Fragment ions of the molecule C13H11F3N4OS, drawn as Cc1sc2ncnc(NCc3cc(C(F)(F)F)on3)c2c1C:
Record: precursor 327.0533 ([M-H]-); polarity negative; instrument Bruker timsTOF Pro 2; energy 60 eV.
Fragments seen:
strong (>30%): 65.9996 [C3NO-] 68.9962 [CF3-] 136.0011 [C4HF3NO-]
medium (5-30%): 178.0422
weak (<5%): 175.0348 176.0299 202.0458
Ion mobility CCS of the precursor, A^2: 169.6
